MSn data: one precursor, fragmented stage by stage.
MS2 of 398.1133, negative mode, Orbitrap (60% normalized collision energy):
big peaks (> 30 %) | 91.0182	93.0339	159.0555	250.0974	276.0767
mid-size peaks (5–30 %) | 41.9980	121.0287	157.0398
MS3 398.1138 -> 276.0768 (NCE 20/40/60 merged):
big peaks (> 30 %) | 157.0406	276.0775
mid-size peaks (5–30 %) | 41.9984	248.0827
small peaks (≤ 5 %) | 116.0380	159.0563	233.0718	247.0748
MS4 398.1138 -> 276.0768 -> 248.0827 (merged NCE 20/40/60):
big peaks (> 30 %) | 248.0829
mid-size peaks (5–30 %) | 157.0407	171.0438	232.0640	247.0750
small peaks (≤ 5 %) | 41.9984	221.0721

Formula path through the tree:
C23H16N3O4- -(C7H6O2)-> C16H10N3O2- -(CO)-> C15H10N3O-
1. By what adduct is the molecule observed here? [M-H]-
2. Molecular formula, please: C23H17N3O4
3. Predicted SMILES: Cc1nc2ccccc2c(=O)n1-c1cccc(NC(=O)c2ccc3c(c2)OCO3)c1
